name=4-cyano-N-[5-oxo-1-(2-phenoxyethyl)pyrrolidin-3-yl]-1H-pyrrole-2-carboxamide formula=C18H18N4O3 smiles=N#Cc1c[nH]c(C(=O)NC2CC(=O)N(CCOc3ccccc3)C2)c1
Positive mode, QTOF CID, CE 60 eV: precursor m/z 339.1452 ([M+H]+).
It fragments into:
67.042/4
68.050/2
77.039/3
80.050/4
82.065/81
91.054/2
105.045/9
110.060/100
132.057/2
CCS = 188.9
